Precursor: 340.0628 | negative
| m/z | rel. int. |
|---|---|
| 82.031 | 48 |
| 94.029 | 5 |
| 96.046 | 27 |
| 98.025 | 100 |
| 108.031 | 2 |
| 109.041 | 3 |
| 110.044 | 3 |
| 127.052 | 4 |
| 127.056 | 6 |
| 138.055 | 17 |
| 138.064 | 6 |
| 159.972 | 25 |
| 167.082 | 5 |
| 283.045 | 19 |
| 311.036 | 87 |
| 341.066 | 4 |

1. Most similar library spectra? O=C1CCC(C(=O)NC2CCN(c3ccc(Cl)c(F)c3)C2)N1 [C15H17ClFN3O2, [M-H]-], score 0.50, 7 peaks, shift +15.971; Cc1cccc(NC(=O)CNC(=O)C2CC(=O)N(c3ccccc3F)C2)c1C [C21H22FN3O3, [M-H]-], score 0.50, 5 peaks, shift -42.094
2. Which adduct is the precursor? [M-H]-
3. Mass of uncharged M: 341.0698
4. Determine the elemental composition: C15H17Cl2N3O2
5. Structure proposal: O=C1CC(C(=O)NC2CCN(c3ccc(Cl)cc3Cl)C2)CN1
6. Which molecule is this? N-[1-(2,4-dichlorophenyl)pyrrolidin-3-yl]-5-oxopyrrolidine-3-carboxamide
7. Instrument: Bruker timsTOF Pro 2
8. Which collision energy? 40 eV
9. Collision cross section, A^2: 182.6
